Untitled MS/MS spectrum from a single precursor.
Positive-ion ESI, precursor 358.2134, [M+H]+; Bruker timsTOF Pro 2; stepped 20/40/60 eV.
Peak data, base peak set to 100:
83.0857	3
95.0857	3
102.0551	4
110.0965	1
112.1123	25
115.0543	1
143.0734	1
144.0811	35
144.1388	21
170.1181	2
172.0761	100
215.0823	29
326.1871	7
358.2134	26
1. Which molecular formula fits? C20H27N3O3
2. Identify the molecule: 4-methoxy-4-methyl-N-[(1-methyl-2-oxo-1,2-dihydroquinolin-3-yl)methyl]azepane-1-carboxamide
3. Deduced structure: COC1(C)CCCN(C(=O)NCc2cc3ccccc3n(C)c2=O)CC1
